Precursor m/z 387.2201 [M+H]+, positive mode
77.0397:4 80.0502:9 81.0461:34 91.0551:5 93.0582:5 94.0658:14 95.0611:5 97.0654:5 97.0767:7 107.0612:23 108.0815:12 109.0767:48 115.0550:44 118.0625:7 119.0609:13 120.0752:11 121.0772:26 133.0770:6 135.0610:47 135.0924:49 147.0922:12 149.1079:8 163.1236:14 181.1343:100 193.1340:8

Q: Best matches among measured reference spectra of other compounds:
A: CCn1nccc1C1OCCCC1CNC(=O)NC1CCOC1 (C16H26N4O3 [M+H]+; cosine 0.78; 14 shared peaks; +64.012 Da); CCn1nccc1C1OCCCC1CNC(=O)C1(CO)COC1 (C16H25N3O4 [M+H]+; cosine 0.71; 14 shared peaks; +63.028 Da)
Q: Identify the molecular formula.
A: C21H27FN4O2
Q: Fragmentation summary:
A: 193.1340 C11H17N2O+; 163.1236 C7H16FN2O+; 149.1079 C9H13N2+; 147.0922 C9H11N2+; 135.0610 C9H8F+; 133.0770 C5H10FN2O+; 119.0609 C7H7N2+; 97.0767 C5H9N2+
Q: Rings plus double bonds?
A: 10
Q: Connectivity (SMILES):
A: CCn1nccc1C1OCCCC1CNC(=O)NC1c2ccccc2CC1F
Q: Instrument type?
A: Bruker timsTOF Pro 2
Q: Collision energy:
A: 60 eV
Q: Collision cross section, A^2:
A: 188.9
